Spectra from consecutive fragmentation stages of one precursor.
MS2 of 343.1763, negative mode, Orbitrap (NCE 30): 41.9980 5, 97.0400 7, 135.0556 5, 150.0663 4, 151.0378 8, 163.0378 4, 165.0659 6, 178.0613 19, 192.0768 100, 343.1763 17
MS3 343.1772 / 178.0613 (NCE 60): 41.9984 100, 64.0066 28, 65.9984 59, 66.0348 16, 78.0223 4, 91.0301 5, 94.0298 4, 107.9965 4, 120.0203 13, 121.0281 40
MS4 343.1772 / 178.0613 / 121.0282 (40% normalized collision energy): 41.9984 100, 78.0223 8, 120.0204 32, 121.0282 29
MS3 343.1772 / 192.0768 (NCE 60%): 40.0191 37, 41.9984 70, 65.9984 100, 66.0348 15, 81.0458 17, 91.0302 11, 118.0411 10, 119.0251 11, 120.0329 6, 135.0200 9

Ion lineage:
C18H23N4O3-, minus C10H15NO gives C8H8N3O2-, minus C3H5O gives C5H3N3O-
C18H23N4O3-, minus C9H13NO gives C9H10N3O2-
Name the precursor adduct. [M-H]-. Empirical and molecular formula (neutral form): C18H24N4O3. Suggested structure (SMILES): CCc1noc2nc(C)n(CC(=O)NCCC3=CCCCC3)c(=O)c12.
